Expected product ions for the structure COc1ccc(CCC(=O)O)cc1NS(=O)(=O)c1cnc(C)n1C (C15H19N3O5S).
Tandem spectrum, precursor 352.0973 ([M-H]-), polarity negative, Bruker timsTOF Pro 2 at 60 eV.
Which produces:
[
77.964 / 6
81.045 / 10
95.061 / 82
119.050 / 4
132.057 / 3
133.052 / 9
134.060 / 7
144.045 / 100
146.064 / 3
159.023 / 21
160.018 / 5
187.089 / 4
201.090 / 8
213.091 / 11
228.114 / 49
278.062 / 19
]
CCS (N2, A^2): 173.9
